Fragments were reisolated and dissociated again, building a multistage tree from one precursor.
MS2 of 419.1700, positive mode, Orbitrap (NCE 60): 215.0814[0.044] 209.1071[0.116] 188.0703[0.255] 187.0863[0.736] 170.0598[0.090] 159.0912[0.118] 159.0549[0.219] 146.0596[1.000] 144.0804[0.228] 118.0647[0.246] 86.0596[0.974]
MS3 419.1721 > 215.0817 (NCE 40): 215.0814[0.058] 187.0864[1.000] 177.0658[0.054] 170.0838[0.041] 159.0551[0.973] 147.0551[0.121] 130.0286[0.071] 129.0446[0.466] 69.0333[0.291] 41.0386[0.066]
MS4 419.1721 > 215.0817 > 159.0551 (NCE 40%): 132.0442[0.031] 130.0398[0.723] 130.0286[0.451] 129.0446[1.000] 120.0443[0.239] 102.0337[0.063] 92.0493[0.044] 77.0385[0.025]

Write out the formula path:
C23H23N4O4+ -(C11H12N2O2)-> C12H11N2O2+ -(C3H4O)-> C9H7N2O+
Q: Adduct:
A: [M+H]+
Q: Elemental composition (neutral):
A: C23H22N4O4
Q: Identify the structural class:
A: Organic acids and derivatives / Carboxylic acids and derivatives
Q: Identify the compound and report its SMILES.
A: O=C(CCCn1cnc2ccccc2c1=O)NC(Cc1c[nH]c2ccccc12)C(=O)O
